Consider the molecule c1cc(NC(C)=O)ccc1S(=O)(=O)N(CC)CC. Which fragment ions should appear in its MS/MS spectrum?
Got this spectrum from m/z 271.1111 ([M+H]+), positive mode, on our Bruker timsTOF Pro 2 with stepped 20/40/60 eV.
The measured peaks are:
65.0390 21
72.0813 13
92.0499 20
93.0339 20
108.0448 43
134.0607 69
150.0554 9
198.0225 100
Collision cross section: 159.2
